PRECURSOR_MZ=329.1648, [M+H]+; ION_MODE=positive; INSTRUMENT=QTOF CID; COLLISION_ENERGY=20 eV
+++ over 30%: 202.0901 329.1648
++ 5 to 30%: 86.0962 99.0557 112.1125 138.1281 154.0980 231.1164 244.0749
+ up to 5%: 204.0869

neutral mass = 328.1569
fragments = 244.0749 C9H14N3O3S+; 231.1164 C10H19N2O2S+; 202.0901 C9H16NO2S+; 154.0980 C7H12N3O+; 138.1281 C9H16N+; 112.1125 C7H14N+; 99.0557 C4H7N2O+; 86.0962 C5H12N+
neutral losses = C5H11N (piperidine) to 244.0749
formula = C14H24N4O3S
groups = secondary amine; tertiary amine; piperidine
smiles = C(C)c1noc(CNC2CS(=O)(=O)CC2N2CCCCC2)n1
